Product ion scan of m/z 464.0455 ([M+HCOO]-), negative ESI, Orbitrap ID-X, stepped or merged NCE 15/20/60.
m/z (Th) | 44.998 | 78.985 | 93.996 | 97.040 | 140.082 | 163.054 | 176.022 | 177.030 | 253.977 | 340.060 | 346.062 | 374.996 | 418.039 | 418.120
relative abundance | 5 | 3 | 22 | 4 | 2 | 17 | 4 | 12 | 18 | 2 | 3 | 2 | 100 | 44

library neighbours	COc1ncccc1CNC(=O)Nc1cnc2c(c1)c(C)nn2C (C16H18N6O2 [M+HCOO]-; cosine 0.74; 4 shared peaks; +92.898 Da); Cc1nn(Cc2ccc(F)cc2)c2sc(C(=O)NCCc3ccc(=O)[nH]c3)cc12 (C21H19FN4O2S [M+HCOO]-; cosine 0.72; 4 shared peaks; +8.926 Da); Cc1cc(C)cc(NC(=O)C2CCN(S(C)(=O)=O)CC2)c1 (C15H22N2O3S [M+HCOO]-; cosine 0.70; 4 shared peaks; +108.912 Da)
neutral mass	419.0473
candidate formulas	C16H19Cl2N3O4S (-0.1 ppm), C13H20Cl2FN3O5S (-2.8 ppm), C17H20Cl2FN3S2 (+3.2 ppm), C16H15F2NO8S (-3.2 ppm); 129 CHNOPSFCl formulas within 5 ppm
formula	C16H19Cl2N3O4S
fragments	418.039 C16H18Cl2N3O4S-, 163.054 C5H11N2O2S-, 97.040 C4H5N2O-, 93.996 CH4NO2S-, 78.985 CH3O2S-
smiles	CS(=O)(=O)N1CCN(C(=O)CNC(=O)C=Cc2ccc(Cl)c(Cl)c2)CC1
